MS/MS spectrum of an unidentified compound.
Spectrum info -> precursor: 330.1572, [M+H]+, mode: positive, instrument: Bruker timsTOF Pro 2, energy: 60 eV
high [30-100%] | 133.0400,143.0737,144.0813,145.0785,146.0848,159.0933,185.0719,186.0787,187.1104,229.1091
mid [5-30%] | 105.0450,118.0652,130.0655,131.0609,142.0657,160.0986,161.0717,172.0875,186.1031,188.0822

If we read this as [M+H]+, the neutral should be 330.1572 - 1.0073 = 329.1499 Da.
39 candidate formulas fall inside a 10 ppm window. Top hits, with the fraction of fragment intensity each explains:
C16H19N5O3 +3.4 ppm, 94%
C10H20N9O2P +6.6 ppm, 86%
C13H21ClFN7 -9.6 ppm, 83%
Scoring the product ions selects C16H19N5O3 (mass error +3.4 ppm, RDBE 10).
Peak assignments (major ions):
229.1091 C12H13N4O+, loss of C4H7NO2
188.0822 C10H10N3O+, loss of C6H10N2O2
186.1031 C11H12N3+, loss of C5H8N2O3
172.0875 C10H10N3+, loss of C6H10N2O3
161.0717 C9H9N2O+, loss of C7H11N3O2
133.0400 C7H5N2O+, loss of C9H15N3O2
105.0450 C6H5N2+, loss of C10H15N3O3
The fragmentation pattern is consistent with c1(C)cc(C)n(-c2ccc(CNC(=O)N3CC(C(=O)O)C3)cn2)n1, formula C16H19N5O3.
